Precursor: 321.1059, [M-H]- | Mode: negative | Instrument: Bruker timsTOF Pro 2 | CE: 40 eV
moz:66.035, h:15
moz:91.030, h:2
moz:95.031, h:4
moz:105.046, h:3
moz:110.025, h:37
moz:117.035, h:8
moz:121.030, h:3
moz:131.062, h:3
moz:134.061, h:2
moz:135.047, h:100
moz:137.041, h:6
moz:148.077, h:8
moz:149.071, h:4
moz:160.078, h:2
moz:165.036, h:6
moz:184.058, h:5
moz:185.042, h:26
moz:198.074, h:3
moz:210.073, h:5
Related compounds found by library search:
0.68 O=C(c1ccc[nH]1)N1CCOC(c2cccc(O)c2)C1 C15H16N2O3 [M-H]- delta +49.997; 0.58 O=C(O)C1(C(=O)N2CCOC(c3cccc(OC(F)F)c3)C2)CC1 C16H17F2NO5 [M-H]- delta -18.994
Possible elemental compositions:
C16H16F2N2O3 (+0.9 ppm), C11H16F6N2O2 (+4.9 ppm), C14H13F3N6 (-6.8 ppm), C18H23ClOS (-8.2 ppm); 62 CHNOPSFCl formulas within 10 ppm
Empirical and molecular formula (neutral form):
C16H16F2N2O3
Which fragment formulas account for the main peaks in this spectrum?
185.042 C9H7F2O2-, 148.077 C9H10NO-, 66.035 C4H4N-
SMILES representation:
O=C(c1ccc[nH]1)N1CCOC(c2cccc(OC(F)F)c2)C1
